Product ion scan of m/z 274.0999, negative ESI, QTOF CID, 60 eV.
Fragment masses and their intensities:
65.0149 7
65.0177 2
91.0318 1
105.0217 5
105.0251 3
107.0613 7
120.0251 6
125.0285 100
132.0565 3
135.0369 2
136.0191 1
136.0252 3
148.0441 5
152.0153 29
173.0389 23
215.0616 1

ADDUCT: [M-H]-
FORMULA: C14H14FN3O2
SMILES: COc1cc(F)ccc1NC(=O)c1cc(C2CC2)[nH]n1
